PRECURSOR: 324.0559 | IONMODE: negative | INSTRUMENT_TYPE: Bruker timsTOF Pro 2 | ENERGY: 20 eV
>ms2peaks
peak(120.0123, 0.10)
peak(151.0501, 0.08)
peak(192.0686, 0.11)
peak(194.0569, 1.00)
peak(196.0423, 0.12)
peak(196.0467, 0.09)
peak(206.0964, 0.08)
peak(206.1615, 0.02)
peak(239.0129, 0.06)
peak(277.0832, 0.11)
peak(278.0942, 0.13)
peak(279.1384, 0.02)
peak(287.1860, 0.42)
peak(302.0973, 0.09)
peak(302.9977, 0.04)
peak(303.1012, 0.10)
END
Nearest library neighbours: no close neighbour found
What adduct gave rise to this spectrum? [M-H]-
What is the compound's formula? C14H13ClFN3O3
Identify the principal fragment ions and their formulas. 194.0569 C8H8N3O3-, 151.0501 C7H7N2O2-
Elucidated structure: O=C(NC1COCC1Oc1cn[nH]c1)c1cccc(F)c1Cl
Compound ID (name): 2-chloro-3-fluoro-N-[(3S,4S)-4-(1H-pyrazol-4-yloxy)oxolan-3-yl]benzamide
